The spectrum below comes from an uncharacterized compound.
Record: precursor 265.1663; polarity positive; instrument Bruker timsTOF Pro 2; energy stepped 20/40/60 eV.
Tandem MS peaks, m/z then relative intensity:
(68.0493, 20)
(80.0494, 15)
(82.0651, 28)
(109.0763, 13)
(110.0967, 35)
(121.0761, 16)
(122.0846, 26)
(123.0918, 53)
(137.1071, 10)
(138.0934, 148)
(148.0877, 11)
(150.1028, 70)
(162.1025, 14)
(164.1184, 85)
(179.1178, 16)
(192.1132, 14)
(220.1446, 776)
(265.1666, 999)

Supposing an [M+H]+ ion, M works out to 265.1663 - 1.0073 = 264.1590 Da.
For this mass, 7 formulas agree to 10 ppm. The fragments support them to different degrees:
C13H20N4O2 +1.5 ppm, 89%
C10H21FN4O3 -2.8 ppm, 75%
C8H21ClN8 +4.7 ppm, 6%
C11H25N2O3P -4.8 ppm, 6%
C12H24O6 +6.6 ppm, 0%
Result: C13H20N4O2 explains the most MS/MS signal at +1.5 ppm, RDBE 6.
Identify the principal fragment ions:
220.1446 C12H18N3O+, loss of formamide (or NH3 + CO) (CH3NO)
164.1184 C9H14N3+, loss of C4H7NO2
150.1028 C8H12N3+, loss of C5H9NO2
123.0918 C7H11N2+, loss of C6H10N2O2
Explained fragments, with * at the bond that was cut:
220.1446 *C1(O)CCCN(c2nc(C)nc(C)c2C)C1
123.0918 *c1nc(C)nc(C)c1C
The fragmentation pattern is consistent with Cc1nc(C)nc(N2CCCC(O)(C(N)=O)C2)c1C, formula C13H20N4O2.
WARNING: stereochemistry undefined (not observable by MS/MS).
